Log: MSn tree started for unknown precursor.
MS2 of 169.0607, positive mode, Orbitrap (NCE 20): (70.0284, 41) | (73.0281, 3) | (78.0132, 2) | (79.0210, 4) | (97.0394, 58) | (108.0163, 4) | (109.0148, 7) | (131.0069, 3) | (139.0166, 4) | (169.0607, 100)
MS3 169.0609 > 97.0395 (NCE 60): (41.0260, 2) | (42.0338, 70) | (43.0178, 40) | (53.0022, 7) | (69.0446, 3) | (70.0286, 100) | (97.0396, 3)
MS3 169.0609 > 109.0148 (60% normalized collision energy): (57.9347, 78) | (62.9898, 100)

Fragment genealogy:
C7H9N2O3+ -(C3H4O2)-> C4H5N2O+
- How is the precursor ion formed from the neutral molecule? [M+H]+
- What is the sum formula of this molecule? C7H8N2O3
- Assigned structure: O=C(O)CCn1cnccc1=O
